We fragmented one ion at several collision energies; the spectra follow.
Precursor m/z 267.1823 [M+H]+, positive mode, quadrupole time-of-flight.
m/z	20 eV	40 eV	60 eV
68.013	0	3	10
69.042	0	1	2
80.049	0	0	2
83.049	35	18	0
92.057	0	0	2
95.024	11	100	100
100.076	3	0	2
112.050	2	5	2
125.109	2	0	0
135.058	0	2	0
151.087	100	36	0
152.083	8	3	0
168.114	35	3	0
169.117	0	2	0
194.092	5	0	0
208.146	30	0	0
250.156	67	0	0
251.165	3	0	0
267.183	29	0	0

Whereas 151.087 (C8H11N2O+) is the most intense fragment under gentle conditions, 95.024 (C4H3N2O+) prevails under harsh ones.
FRAGMENTS: 250.156 C13H20N3O2+; 208.146 C11H18N3O+; 168.114 C8H14N3O+; 151.087 C8H11N2O+; 95.024 C4H3N2O+; 83.049 C5H7O+
FORMULA: C13H22N4O2
NAME: 3-methyl-3-{[1-(2-methylpropyl)-1H-pyrazol-4-yl]formamido}butanamide
SMILES: CC(C)Cn1cc(C(=O)NC(C)(C)CC(N)=O)cn1
